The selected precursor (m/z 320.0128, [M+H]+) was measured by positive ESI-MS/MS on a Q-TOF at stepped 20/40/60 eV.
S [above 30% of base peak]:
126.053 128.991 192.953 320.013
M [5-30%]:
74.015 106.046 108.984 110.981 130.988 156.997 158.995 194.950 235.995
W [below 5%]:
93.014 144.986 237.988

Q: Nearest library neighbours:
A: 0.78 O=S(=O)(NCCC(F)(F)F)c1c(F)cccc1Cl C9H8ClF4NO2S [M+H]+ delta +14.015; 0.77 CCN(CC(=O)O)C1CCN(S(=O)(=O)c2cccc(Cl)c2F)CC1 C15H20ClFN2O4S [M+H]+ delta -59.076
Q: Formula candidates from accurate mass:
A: C8H7ClFN7O2S (+0.2 ppm), C10H10ClF4NO2S (-0.5 ppm), C14H10NO4PS (-4.0 ppm), C15H8Cl2FN3 (-7.5 ppm); 77 CHNOPSFCl formulas within 10 ppm
Q: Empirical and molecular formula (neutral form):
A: C10H10ClF4NO2S
Q: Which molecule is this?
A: 2-chloro-5-fluoro-N-methyl-N-(3,3,3-trifluoropropyl)benzene-1-sulfonamide
Q: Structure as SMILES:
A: CN(CCC(F)(F)F)S(=O)(=O)c1cc(F)ccc1Cl
